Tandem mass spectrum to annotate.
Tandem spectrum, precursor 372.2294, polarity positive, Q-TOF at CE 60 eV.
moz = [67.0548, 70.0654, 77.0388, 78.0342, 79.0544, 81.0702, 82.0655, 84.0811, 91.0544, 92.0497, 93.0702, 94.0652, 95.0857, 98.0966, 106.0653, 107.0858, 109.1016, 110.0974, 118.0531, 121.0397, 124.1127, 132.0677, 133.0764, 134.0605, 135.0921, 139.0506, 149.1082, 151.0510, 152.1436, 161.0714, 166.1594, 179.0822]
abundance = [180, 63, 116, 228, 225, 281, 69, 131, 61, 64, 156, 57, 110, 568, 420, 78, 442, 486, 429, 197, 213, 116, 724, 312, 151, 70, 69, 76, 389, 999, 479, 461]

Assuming [M+H]+, subtracting the adduct gives 372.2294 - 1.0073 = 371.2221 Da for the neutral.
Note: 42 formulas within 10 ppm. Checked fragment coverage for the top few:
C14H29N9OS +1.5 ppm, 99%
C21H29N3O3 +3.3 ppm, 100%
C15H30N7O2P +6.1 ppm, 100%
C16H27F2N7O -6.4 ppm, 98%
C14H26FN9O2 +7.5 ppm, 100%
Tie-break: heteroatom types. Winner C21H29N3O3 (+3.3 ppm, RDBE 9); runner-up C15H30N7O2P needs more element kinds.
Fragment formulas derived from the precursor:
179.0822 C9H11N2O2+, loss of C12H19NO
166.1594 C11H20N+, loss of C10H10N2O3
161.0714 C9H9N2O+, loss of C12H21NO2
133.0764 C8H9N2+, loss of C13H21NO3
118.0531 C7H6N2+, loss of C14H24NO3
110.0974 C7H12N+, loss of C14H18N2O3
109.1016 C8H13+, loss of C13H17N3O3
106.0653 C7H8N+, loss of C14H22N2O3
98.0966 C6H12N+, loss of C15H18N2O3
These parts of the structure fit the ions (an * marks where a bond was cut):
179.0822 *OC(=O)c1ccc(NC2CC2)nc1
161.0714 *C(=O)c1ccc(NC2CC2)nc1
133.0764 *c1ccc(NC2CC2)nc1
109.1016 *C(C)C1CCCCC1*
Record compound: 2-(4-methyl-decahydroquinolin-1-yl)-2-oxoethyl 6-(cyclopropylamino)pyridine-3-carboxylate [C21H29N3O3] CC1CCN(C(=O)COC(=O)c2ccc(NC3CC3)nc2)C2CCCCC12
This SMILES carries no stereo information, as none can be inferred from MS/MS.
